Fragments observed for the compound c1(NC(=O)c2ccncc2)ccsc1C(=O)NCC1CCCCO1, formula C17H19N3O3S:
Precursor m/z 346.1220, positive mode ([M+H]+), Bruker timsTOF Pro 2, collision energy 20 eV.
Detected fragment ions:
mz | Relative intensity | label
----- | ----- | -----
99.0812 | 26 | C6H11O+
116.1079 | 408 | C6H14NO+
205.0445 | 41 | C10H9N2OS+
231.0230 | 999 | C11H7N2O2S+
233.0201 | 60 | 
346.1222 | 598 | C17H20N3O3S+
Ion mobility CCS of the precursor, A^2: 194.6
